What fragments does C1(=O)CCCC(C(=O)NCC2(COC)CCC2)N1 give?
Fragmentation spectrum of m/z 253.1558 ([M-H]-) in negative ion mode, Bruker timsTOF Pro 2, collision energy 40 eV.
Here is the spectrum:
253.157 44
193.096 6
175.102 5
98.062 21
96.046 100
94.066 4
94.031 5
81.036 4
CCS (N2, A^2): 165.2
